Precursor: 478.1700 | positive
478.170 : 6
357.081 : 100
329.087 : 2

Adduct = [M+H]+
Formula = C25H24FN5O2S
Fragments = 357.081 C17H14FN4O2S+
Rdbe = 16
Groups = amide; benzene ring; pyrrolidine; thiazole; aryl fluoride
Smiles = O=C(Cn1nc(-c2ccc(F)cc2)c2sc(N3CCCC3)nc2c1=O)NCCc1ccccc1
Instrument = Orbitrap ID-X
Collision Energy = NCE 15%
